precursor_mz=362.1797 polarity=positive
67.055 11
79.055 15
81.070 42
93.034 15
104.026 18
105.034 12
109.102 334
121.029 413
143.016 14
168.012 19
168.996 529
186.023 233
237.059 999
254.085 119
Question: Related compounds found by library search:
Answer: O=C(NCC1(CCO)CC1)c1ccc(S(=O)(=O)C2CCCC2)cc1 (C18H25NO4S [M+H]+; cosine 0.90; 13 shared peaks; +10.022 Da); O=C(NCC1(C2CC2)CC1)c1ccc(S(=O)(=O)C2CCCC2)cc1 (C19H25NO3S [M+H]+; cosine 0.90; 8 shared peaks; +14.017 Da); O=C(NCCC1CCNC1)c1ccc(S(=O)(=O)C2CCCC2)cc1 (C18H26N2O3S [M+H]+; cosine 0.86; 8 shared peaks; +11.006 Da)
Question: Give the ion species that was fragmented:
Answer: [M+H]+
Question: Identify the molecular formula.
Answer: C20H27NO3S
Question: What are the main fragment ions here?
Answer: 254.085 C12H16NO3S+, 237.059 C12H13O3S+, 186.023 C7H8NO3S+, 168.996 C7H5O3S+, 109.102 C8H13+, 81.070 C6H9+
Question: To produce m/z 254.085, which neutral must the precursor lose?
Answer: C8H12
Question: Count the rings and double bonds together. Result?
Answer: 8
Question: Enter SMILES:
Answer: C1CCC(S(=O)(=O)c2ccc(C(=O)NCC3(C4CC4)CCC3)cc2)C1
Question: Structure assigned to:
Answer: 4-(cyclopentanesulfonyl)-N-[(1-cyclopropylcyclobutyl)methyl]benzamide
Question: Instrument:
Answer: Bruker timsTOF Pro 2
Question: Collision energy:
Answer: 40 eV
Question: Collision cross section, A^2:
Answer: 196.5
